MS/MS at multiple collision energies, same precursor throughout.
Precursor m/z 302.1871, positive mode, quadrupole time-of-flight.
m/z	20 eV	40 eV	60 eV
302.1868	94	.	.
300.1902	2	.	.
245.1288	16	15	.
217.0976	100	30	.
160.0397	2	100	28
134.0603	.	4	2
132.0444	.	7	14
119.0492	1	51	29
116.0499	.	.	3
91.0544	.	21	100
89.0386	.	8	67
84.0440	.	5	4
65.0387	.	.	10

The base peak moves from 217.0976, C12H13N2O2+, at the lowest energy to 91.0544, C7H7+, at the highest.
Which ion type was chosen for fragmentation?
[M+H]+
What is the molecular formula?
C17H23N3O2
Compound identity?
N-{[3-(piperidine-1-carbonyl)phenyl]methyl}azetidine-1-carboxamide
SMILES:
c1ccc(CNC(=O)N2CCC2)cc1C(=O)N1CCCCC1
